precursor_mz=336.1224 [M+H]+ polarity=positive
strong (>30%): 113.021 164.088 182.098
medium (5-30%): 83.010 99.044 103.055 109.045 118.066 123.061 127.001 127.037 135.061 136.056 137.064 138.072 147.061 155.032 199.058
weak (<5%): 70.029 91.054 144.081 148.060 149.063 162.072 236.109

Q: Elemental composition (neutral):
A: C15H17F4NO3
Q: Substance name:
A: 1-[2-(2-fluorophenyl)morpholin-4-yl]-3-(2,2,2-trifluoroethoxy)propan-1-one
Q: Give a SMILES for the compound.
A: O=C(CCOCC(F)(F)F)N1CCOC(c2ccccc2F)C1
Q: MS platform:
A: Bruker timsTOF Pro 2
Q: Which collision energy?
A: 40 eV
Q: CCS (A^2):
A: 171.4
